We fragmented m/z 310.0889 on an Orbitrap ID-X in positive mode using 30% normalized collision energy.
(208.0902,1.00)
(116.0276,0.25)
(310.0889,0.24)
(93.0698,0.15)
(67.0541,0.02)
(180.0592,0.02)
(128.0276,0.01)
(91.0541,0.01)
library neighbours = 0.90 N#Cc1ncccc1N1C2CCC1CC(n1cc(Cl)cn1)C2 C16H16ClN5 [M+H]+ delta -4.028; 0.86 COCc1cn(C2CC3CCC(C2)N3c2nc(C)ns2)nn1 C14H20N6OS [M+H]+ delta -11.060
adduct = [M+H]+
formula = C13H16ClN5S
fragments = 208.0902 C10H14N3S+; 116.0276 C3H6N3S+; 93.0698 C7H9+
smiles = Cc1nsc(N2C3CCC2CC(n2cc(Cl)cn2)C3)n1
